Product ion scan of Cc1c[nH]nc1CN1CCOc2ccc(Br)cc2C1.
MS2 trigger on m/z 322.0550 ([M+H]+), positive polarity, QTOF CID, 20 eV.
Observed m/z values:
+++ [>30%]: 95.061 [C5H7N2+], 228.002 [C9H11BrNO+], 322.056 [C14H17BrN3O+]
+ [<5%]: 138.102 [C7H12N3+]
Collision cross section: 165.6
